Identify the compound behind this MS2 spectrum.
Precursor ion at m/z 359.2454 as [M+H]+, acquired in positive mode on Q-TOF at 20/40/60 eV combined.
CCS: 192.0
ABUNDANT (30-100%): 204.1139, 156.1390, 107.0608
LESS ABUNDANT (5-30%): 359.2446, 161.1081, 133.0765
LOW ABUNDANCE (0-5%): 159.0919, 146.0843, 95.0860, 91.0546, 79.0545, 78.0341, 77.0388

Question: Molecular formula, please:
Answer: C20H30N4O2
Question: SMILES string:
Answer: COCC1(C2CCC2)CN(C(=O)NC2CCN(c3ccccn3)CC2)C1
Question: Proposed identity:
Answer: 3-cyclobutyl-3-(methoxymethyl)-N-[1-(pyridin-2-yl)piperidin-4-yl]azetidine-1-carboxamide
